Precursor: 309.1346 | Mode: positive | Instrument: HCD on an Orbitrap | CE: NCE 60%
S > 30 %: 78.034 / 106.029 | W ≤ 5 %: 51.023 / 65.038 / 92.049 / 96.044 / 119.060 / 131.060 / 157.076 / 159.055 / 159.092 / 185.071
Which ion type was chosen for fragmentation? [M+H]+
Monoisotopic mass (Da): 308.1273
MolecularFormula: C17H16N4O2
What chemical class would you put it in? Azoles / Pyrazoles
Structure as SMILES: Cc1c(NC(=O)c2cccnc2)c(=O)n(-c2ccccc2)n1C
What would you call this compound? nifenazone
